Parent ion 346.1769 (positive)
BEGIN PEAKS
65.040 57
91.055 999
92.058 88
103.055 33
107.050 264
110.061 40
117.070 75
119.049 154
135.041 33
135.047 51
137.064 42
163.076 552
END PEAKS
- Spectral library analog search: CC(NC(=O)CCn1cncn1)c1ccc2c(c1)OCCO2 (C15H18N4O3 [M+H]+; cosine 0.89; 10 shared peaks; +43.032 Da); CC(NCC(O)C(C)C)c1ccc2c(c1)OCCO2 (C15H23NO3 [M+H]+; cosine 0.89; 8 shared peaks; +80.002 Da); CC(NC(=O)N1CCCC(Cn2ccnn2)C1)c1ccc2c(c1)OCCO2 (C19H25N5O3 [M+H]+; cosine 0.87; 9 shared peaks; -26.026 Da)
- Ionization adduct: [M+H]+
- Formula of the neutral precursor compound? C18H23N3O4
- Elemental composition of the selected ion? C18H24N3O4+
- Annotated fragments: 163.076 C10H11O2+; 107.050 C7H7O+; 91.055 C7H7+
- Fragment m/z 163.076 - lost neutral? C8H13N3O2
- Diagnostic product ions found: 91.055 = benzyl/tropylium
- Common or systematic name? 1-[1-(2,3-dihydro-1,4-benzodioxin-6-yl)ethyl]-3-[(3,5-dimethyl-1,2-oxazol-4-yl)methyl]-3-methylurea
- Proposed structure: Cc1noc(C)c1CN(C)C(=O)NC(C)c1ccc2c(c1)OCCO2
- Instrument: Bruker timsTOF Pro 2
- Which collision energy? 60 eV
- Collision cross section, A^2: 180.9
